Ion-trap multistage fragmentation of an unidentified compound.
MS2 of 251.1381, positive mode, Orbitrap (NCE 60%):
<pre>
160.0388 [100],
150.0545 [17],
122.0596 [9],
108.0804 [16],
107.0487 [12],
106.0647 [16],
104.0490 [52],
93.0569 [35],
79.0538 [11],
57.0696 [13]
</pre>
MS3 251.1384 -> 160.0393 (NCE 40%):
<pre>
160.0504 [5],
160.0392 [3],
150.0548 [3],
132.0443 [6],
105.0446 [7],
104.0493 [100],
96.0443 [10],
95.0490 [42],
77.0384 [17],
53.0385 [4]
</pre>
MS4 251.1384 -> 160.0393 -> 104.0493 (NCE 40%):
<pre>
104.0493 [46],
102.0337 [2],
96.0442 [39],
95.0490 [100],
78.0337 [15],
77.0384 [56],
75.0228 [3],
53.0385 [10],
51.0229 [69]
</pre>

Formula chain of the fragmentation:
C13H19N2O3+ -(C4H13NO)-> C9H6NO2+ -(C2O2)-> C7H6N+
Question: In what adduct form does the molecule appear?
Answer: [M+H]+
Question: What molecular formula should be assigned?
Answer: C13H18N2O3
Question: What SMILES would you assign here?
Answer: Cc1ccc(C(=O)O)cc1NC(=O)NC(C)(C)C
Question: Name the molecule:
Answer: 3-[(tert-butylcarbamoyl)amino]-4-methylbenzoic acid
